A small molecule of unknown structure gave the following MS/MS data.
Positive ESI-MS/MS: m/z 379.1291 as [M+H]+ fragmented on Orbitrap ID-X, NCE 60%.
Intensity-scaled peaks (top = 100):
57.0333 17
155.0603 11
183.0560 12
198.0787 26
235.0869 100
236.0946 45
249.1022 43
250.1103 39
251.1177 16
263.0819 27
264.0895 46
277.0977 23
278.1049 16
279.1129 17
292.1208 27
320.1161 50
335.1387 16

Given [M+H]+, one obtains M = 379.1291 - 1.0073 = 378.1218 Da.
Exam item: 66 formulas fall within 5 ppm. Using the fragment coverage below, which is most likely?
C14H23F4O5P -0.3 ppm, 96%
C10H23FN4O8S -0.6 ppm, 96%
C21H18N2O5 +0.7 ppm, 100%
C14H18N8O3S -1.1 ppm, 100%
C17H22F3O4P +2.8 ppm, 96%
Tied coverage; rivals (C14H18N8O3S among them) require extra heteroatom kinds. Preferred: C21H18N2O5, +0.7 ppm, RDBE 14.
Going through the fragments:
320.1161 C19H16N2O3+, loss of C2H3O2
292.1208 C18H16N2O2+, loss of C3H3O3
264.0895 C16H12N2O2+, loss of C5H7O3
250.1103 C16H14N2O+, loss of C5H5O4
249.1022 C16H13N2O+, loss of C5H6O4
236.0946 C15H12N2O+, loss of C6H7O4
235.0869 C15H11N2O+, loss of C6H8O4
Verdict: 9-Methoxycamptothecin, formula C21H18N2O5, SMILES CCC1(O)C(=O)OCc2c1cc1n(c2=O)Cc2cc3c(OC)cccc3nc2-1.
Biosynthetic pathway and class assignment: Alkaloids > Tryptophan alkaloids
